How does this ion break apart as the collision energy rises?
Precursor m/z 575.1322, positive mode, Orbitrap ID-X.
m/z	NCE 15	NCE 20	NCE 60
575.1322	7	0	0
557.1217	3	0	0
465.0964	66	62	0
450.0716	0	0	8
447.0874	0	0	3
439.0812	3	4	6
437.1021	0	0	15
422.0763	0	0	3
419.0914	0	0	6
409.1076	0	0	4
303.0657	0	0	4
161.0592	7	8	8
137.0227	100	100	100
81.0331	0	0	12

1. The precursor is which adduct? [M+H-H2O]+
2. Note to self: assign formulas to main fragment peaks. 465.0964 C28H17O7+, 437.1021 C27H17O6+, 137.0227 C7H5O3+, 81.0331 C5H5O+
3. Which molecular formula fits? C34H24O10
4. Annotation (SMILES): c12cc(O)ccc1cc(-c1cc(O)c3c(c1)OC1(c4ccc(O)cc4O)OC14C1CC(C)(Oc5cc(O)ccc51)C(=O)C34)o2
5. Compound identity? Mulberrofuran q
6. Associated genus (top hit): Morus
